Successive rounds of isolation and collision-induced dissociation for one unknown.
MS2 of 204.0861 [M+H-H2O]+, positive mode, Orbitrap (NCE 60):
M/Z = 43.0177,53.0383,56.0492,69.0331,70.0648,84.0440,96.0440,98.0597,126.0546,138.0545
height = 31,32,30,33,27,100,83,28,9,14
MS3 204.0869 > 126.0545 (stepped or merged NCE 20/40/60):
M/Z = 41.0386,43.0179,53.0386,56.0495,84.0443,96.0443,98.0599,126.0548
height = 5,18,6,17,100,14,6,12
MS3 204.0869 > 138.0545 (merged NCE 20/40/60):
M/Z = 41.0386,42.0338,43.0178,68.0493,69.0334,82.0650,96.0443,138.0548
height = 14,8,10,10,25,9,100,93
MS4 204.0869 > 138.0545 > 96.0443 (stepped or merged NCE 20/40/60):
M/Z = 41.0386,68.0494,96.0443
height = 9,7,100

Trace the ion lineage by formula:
C8H14NO5+ -(C2H6O3)-> C6H8NO2+
C8H14NO5+ -(CH6O3)-> C7H8NO2+ -(C2H2O)-> C5H6NO+
Question: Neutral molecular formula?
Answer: C8H15NO6
Question: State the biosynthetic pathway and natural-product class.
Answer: Carbohydrates / Aminosugars and aminoglycosides
Question: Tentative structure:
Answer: CC(=O)NC(C=O)C(O)C(O)C(O)CO
